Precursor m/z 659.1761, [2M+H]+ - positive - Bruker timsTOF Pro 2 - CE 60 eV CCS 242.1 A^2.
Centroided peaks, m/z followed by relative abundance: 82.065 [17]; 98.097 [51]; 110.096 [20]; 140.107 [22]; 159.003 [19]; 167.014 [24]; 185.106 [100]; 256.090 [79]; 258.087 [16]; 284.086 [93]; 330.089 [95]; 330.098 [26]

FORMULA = C15H17ClFNO4
NAME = rac-(3R,4R)-1-[2-(3-chloro-4-fluorophenoxy)acetyl]-3,4-dimethylpyrrolidine-3-carboxylic acid
SMILES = CC1CN(C(=O)COc2ccc(F)c(Cl)c2)CC1(C)C(=O)O
